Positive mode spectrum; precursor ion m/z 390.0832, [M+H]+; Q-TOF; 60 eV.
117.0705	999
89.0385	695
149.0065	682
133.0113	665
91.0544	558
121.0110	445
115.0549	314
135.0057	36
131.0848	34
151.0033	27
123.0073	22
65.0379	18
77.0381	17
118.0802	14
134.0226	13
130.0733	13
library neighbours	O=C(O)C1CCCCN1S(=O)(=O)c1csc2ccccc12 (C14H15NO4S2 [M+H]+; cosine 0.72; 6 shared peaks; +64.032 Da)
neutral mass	389.0756
formula	C19H19NO4S2
fragments	133.0113 C8H5S+; 117.0705 C9H9+; 115.0549 C9H7+; 91.0544 C7H7+; 89.0385 C7H5+
diagnostic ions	91.0544 = benzyl/tropylium
smiles	O=C(O)CCC(Cc1ccccc1)NS(=O)(=O)c1csc2ccccc12
